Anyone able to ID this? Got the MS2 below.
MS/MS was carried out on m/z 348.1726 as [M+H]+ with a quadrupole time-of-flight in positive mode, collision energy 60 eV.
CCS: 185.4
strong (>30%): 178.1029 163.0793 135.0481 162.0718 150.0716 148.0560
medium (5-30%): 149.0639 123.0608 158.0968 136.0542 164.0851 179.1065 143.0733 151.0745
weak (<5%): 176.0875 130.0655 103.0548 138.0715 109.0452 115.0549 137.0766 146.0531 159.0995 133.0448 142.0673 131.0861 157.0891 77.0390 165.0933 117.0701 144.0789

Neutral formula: C18H22FN3O3. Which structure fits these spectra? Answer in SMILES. COC1(c2nnc(CN3CCCc4ccc(C)c(F)c43)o2)CCOC1.
